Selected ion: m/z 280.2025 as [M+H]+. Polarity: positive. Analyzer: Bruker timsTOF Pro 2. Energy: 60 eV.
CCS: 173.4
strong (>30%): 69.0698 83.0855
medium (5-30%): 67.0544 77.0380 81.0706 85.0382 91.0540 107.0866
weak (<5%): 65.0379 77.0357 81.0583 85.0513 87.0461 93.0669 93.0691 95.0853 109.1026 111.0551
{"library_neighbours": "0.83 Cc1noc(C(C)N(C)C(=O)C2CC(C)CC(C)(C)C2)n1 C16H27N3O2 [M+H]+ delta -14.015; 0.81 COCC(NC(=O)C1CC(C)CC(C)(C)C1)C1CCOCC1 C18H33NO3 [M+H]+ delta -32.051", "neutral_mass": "279.1947", "formula": "C15H25N3O2", "fragments": "109.1026 C8H13+; 107.0866 C8H11+; 91.0540 C7H7+; 83.0855 C6H11+; 81.0706 C6H9+; 77.0380 C6H5+; 69.0698 C5H9+; 67.0544 C5H7+", "smiles": "CC1(C)CCC(CC(=O)NC(C)c2nc(C)no2)CC1"}
